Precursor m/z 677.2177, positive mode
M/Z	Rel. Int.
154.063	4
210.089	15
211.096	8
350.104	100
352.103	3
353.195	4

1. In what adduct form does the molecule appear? [2M+Na]+
2. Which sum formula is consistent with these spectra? C15H21NO5S
3. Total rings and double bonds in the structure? 6
4. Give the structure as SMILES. CC(C(=O)N1CCCc2ccccc21)S(=O)(=O)CC(O)CO
5. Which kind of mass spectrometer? Bruker timsTOF Pro 2
6. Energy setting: 60 eV
7. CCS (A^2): 253.5
